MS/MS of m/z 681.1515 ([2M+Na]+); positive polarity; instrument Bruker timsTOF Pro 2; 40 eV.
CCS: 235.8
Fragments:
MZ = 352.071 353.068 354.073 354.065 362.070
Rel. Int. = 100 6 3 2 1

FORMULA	C14H14F3N3OS
